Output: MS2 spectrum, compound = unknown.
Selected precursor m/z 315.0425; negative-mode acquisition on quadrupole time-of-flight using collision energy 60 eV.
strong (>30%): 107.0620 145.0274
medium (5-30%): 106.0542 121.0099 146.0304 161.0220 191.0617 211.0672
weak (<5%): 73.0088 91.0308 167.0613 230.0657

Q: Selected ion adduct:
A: [M-H]-
Q: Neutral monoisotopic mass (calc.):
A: 316.0493
Q: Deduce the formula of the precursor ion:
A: C13H10F3N2O2S-
Q: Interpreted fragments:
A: 145.0274 C7H4F3-; 107.0620 C6H7N2-; 106.0542 C6H6N2-
Q: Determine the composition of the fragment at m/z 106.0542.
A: C6H6N2-
Q: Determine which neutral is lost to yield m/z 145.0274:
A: C6H6N2O2S
Q: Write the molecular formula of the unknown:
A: C13H11F3N2O2S
Q: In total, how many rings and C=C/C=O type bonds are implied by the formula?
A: 8
Q: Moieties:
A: aniline nitrogen; sulfonamide; benzene ring; pyridine; trifluoromethyl
Q: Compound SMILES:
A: Cc1cnccc1NS(=O)(=O)c1ccc(C(F)(F)F)cc1
